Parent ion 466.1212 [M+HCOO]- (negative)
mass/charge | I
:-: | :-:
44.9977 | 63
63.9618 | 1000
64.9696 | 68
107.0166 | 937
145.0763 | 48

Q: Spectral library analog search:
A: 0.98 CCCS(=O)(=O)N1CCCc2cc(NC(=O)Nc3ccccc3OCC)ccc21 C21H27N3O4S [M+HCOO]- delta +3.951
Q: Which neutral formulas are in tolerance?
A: C13H23F4N5O2S2 (+0.2 ppm), C20H24ClN3O3S (+0.7 ppm), C18H26ClFNO5P (+2.1 ppm), C11H29ClN7O2PS2 (-4.8 ppm); 100 CHNOPSFCl formulas within 5 ppm
Q: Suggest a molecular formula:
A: C20H24ClN3O3S
Q: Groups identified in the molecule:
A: aniline nitrogen; sulfonamide; urea; benzene ring; aryl chloride
Q: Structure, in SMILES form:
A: C1CCc2cc(NC(=O)NCc3ccc(Cl)cc3)ccc2N1S(=O)(=O)CCC
Q: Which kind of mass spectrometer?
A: Orbitrap ID-X
Q: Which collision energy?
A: NCE 60
